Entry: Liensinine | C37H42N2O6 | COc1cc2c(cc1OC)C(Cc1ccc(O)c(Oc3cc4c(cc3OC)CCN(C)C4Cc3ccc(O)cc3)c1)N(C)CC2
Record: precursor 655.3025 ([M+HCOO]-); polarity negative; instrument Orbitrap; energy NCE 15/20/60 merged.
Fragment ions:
250.0870 100 [C16H12NO2-]; 282.1134 76 [C17H16NO3-]
609.2977 43 [C37H41N2O6-]; 106.0421 34 [C7H6O-]
121.0292 8 [C7H5O2-]; 176.0713 5 [C10H10NO2-]
161.0483 4 [C9H7NO2-]; 294.0780 4
329.1184 4 [C22H17O3-]; 267.0903 3 [C16H13NO3-]
281.1056 3 [C17H15NO3-]
